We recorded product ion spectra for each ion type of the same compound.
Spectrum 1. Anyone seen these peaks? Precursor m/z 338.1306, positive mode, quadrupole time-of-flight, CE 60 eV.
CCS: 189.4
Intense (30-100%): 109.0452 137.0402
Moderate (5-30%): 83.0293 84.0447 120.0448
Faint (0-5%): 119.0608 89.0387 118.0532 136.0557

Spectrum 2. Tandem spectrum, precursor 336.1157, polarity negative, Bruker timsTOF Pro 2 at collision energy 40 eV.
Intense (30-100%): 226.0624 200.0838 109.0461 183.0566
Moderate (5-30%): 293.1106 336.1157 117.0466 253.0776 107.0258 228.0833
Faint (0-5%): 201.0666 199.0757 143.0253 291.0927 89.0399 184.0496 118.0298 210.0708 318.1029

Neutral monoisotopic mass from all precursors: 337.1233 from 338.1306 as [M+H]+; 337.1230 from 336.1157 as [M-H]-.
- From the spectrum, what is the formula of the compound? C19H16FN3O2
- Product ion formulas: from the [M+H]+ precursor, 137.0402 C8H6FO+; 120.0448 C7H6NO+; 109.0452 C7H6F+
- Canonical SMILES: Cc1cc(=O)[nH]c(-c2ccc(NC(=O)c3cc(F)ccc3C)cc2)n1
